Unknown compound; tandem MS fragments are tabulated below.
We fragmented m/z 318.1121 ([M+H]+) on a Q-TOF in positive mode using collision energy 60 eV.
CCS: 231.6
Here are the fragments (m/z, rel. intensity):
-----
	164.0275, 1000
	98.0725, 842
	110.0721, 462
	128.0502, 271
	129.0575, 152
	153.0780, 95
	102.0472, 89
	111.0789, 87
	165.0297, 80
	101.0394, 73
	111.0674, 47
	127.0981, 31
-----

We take [M+H]+, so the intact neutral weighs 318.1121 - 1.0073 = 317.1048 Da.
Accurate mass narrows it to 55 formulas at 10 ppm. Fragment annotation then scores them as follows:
C10H13F2N7O3 +0.1 ppm, 100%
C11H17FN5O3P -1.5 ppm, 100%
C15H16ClN5O +1.5 ppm, 98%
C14H16N5O2P +2.1 ppm, 100%
C13H12FN7O2 +3.7 ppm, 100%
The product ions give C15H16ClN5O and C10H13F2N7O3 the same support; formula: C15H16ClN5O (+1.5 ppm, RDBE 10).
Here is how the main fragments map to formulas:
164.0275 C9H7ClN+, loss of C6H10N4O
129.0575 C9H7N+, loss of C6H10ClN4O
128.0502 C9H6N+, loss of C6H11ClN4O
110.0721 C5H8N3+, loss of C10H9ClN2O
98.0725 C4H8N3+, loss of C11H9ClN2O
Cleaved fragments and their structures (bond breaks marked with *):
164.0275 *Cc1c[nH]c2cc(Cl)ccc12
129.0575 *Cc1c[nH]c2cc(*)ccc12
128.0502 *Cc1c[nH]c2cc(*)ccc12
110.0721 *Cc1nnc(C)n1C
Annotated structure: 2-(6-chloro-1H-indol-3-yl)-N-[(4,5-dimethyl-4H-1,2,4-triazol-3-yl)methyl]acetamide (C15H16ClN5O), Cc1nnc(CNC(=O)Cc2c[nH]c3cc(Cl)ccc23)n1C
